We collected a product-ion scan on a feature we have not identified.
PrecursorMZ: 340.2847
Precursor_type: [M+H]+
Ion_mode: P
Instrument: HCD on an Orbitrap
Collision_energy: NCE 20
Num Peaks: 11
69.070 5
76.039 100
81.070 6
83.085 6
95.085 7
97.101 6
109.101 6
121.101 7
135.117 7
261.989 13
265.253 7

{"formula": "C20H37NO3", "smiles": "CCCCCCCCC=CCCCCCCCC(=O)NCC(=O)O", "name": "N-oleoylglycine"}
